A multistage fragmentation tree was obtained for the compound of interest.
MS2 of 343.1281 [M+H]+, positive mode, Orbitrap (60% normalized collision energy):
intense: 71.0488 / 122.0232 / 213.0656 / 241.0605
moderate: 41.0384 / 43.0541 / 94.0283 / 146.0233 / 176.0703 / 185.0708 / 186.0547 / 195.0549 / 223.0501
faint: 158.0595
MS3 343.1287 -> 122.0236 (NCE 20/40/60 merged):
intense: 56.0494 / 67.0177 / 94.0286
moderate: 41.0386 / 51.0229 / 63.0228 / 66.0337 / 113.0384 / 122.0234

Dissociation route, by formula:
C18H19N2O5+ -(C12H15NO3)-> C6H4NO2+
What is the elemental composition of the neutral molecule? C18H18N2O5
Structure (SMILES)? c1ccc(C(=O)OC)c(NC(=O)c2ccnc(OC3CCOC3)c2)c1
